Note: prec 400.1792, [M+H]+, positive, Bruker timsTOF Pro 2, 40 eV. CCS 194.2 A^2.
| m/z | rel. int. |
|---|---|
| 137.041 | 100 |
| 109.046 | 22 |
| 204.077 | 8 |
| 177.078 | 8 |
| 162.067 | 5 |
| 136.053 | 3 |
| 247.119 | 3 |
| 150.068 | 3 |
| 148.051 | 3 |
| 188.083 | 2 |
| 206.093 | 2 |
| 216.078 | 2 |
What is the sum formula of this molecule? C20H22FN5O3. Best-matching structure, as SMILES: Cc1c(F)cccc1C(=O)NC(C)C1CN(c2ncnc3onc(C)c23)CCO1.
